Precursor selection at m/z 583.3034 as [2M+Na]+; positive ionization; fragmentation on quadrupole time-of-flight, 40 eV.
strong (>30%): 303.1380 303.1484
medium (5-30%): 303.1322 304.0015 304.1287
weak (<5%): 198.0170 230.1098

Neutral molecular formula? C18H20N2O. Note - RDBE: 10. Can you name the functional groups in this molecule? amide, benzene ring, pyridine. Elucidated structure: Cc1ccc(C(=O)N(C)C2CCCc3ccccc32)cn1. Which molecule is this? N,6-dimethyl-N-(1,2,3,4-tetrahydronaphthalen-1-yl)pyridine-3-carboxamide.
